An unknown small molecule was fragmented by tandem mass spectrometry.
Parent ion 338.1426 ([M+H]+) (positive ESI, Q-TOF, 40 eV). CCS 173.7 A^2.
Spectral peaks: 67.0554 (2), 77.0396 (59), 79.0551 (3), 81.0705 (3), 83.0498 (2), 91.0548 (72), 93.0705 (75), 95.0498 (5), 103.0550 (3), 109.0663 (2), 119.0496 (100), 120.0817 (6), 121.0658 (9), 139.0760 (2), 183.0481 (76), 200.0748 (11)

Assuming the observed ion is [M+H]+, M is 338.1426 - 1.0073 = 337.1353 Da.
Formula: C17H23NO4S, +1.6 ppm, RDBE 7 (one of 51 candidates at 10 ppm).
Key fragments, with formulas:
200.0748 C9H14NO2S+, loss of C8H10O2
183.0481 C9H11O2S+, loss of C8H13NO2
121.0658 C8H9O+, loss of C9H15NO3S
119.0496 C8H7O+, loss of C9H17NO3S
93.0705 C7H9+, loss of C10H15NO4S
91.0548 C7H7+, loss of C10H17NO4S; benzyl/tropylium
77.0396 C6H5+, loss of C11H19NO4S; phenyl
Each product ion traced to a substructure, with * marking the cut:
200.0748 *NCc1ccccc1CS(C)(=O)=O
183.0481 *Cc1ccccc1CS(C)(=O)=O
77.0396 *c1ccccc1*
The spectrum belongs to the C17H23NO4S compound CS(=O)(=O)Cc1ccccc1CNC(=O)C1CC12CCOCC2.
